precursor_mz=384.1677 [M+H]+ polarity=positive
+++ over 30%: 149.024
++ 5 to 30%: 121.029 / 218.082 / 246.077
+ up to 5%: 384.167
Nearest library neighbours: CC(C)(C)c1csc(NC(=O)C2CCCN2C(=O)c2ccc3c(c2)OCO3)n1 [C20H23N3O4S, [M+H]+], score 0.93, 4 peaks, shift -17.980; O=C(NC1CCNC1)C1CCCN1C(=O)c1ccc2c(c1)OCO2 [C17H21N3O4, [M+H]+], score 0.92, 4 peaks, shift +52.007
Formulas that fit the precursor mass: C16H30FNO4S2 (+1.0 ppm), C19H21N5O4 (+2.8 ppm), C15H27ClFN3O5 (-5.0 ppm), C13H26ClN5O6 (+8.5 ppm), C17H21N9S (-9.5 ppm); 80 CHNOPSFCl formulas within 10 ppm
Formula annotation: C19H21N5O4
Give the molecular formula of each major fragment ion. 246.077 C14H8N5+; 218.082 C12H12NO3+; 149.024 C8H5O3+
Degrees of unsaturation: 12
Structure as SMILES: Cc1nc2n(n1)CCN(C(=O)C1CCCN1C(=O)c1ccc3c(c1)OCO3)C2
Instrument: Bruker timsTOF Pro 2
Collision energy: stepped 20/40/60 eV
CCS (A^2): 187.2
